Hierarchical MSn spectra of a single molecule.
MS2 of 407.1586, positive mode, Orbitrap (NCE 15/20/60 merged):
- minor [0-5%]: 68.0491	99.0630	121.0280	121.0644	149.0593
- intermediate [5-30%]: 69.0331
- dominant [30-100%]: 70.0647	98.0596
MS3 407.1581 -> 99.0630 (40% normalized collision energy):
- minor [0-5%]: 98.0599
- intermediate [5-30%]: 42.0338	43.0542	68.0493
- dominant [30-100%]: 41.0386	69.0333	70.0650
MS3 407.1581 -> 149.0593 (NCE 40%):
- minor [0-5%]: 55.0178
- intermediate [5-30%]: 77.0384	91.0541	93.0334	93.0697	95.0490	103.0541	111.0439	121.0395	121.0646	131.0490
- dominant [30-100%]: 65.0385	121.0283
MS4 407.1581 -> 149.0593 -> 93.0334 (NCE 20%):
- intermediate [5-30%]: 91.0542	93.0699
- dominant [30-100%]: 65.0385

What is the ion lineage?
C21H22F3N2O3+ -(C12H13F3N2O)-> C9H9O2+ -(C3H4O)-> C6H5O+
By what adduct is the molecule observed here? [M+H]+
Formula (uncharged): C21H21F3N2O3
SMILES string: c1ccc(N(CN2CCCC2=O)C(=O)c2ccccc2OCC)cc1C(F)(F)F
Annotated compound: 2-ethoxy-N-[(2-oxopyrrolidin-1-yl)methyl]-N-[3-(trifluoromethyl)phenyl]benzamide
